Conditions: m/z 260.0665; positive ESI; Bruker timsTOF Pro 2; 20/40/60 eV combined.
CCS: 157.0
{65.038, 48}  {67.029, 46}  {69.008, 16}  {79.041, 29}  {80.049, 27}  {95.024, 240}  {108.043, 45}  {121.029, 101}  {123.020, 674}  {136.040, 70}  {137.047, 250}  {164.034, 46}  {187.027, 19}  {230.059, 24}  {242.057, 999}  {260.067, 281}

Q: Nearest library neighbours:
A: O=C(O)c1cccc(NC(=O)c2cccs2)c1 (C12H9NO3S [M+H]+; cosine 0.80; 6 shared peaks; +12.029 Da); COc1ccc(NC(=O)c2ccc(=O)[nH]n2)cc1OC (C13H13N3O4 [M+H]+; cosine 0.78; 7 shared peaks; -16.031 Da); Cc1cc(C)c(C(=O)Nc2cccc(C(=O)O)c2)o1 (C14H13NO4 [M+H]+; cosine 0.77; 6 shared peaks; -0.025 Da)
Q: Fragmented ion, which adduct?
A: [M+H]+
Q: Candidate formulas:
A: C12H9N3O4 (-0.3 ppm), C7H10ClN7O2 (+3.0 ppm), C13H10FN3S (+4.9 ppm), C10H6FN7O (-9.9 ppm); 26 CHNOPSFCl formulas within 10 ppm
Q: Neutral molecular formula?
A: C12H9N3O4
Q: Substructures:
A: amide; benzene ring
Q: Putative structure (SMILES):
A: O=C(Nc1ccc2c(c1)OCO2)c1ccc(=O)[nH]n1
